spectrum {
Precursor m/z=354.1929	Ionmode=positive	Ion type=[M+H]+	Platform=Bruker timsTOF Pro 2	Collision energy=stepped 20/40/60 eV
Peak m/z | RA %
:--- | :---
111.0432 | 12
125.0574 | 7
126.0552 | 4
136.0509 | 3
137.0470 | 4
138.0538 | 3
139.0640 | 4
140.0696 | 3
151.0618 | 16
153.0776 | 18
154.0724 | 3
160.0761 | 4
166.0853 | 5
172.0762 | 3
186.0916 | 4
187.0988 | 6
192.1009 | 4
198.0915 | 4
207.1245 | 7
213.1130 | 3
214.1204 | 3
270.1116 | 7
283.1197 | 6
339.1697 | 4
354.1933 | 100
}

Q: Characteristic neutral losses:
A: CH3 (a methyl radical) to 339.1697
Q: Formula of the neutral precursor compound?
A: C19H23N5O2
Q: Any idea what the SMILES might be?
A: COc1ccc2[nH]cc(C3CCN(c4ncnc(N)c4OC)CC3)c2c1
Q: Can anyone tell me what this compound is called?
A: 5-methoxy-6-[4-(5-methoxy-1H-indol-3-yl)piperidin-1-yl]pyrimidin-4-amine
